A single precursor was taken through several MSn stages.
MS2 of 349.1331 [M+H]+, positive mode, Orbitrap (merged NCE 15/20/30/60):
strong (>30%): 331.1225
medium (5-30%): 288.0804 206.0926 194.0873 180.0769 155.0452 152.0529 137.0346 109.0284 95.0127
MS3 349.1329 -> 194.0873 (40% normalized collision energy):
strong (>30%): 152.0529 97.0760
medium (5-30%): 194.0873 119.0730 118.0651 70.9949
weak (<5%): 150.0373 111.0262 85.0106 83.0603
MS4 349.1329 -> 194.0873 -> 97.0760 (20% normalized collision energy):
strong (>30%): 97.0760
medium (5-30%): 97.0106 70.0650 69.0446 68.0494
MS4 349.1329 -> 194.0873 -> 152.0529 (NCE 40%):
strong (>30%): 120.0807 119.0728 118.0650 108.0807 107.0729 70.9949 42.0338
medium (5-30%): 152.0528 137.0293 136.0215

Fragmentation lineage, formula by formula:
C16H21N4O3S+ -(C6H7N2O3)-> C10H14N2S+ -(C5H5S)-> C5H9N2+
C16H21N4O3S+ -(C6H7N2O3)-> C10H14N2S+ -(C2H4N)-> C8H10NS+
What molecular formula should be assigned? C16H20N4O3S. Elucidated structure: Cn1nc(C(=O)N2CCN(CC(O)c3cccs3)CC2)ccc1=O.
